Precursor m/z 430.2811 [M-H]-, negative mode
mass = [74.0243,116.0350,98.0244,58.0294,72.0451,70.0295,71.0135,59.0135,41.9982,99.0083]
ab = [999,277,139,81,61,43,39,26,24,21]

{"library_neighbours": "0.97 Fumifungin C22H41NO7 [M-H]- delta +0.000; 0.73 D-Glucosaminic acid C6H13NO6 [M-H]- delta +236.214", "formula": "C22H41NO7", "fragments": "116.0350 C4H6NO3-, 98.0244 C4H4NO2-, 74.0243 C2H4NO2-, 72.0451 C3H6NO-, 71.0135 C3H3O2-, 70.0295 C3H4NO-, 58.0294 C2H4NO-", "rdbe": "3", "class": "Lipids and lipid-like molecules > Sphingolipids > Ceramides", "np_class": "Fatty acids / Sphingolipids / Sphingoid bases", "name": "Sphingofungin D", "smiles": "CCCCCCC(O)CCCCCCC=CC(O)C(O)C(O)C(NC(C)=O)C(=O)O", "instrument": "Orbitrap ID-X", "collision_energy": "NCE 60"}
